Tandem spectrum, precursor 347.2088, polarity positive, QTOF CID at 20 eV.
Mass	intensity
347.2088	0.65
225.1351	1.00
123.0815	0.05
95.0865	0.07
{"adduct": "[M+H]+", "formula": "C18H26N4O3", "smiles": "C1(C(=O)N2CCN(CC(=O)Nc3cc(C)on3)CC2)CC2CCC1C2", "name": "2-(4-{bicyclo[2.2.1]heptane-2-carbonyl}piperazin-1-yl)-N-(5-methyl-1,2-oxazol-3-yl)acetamide"}
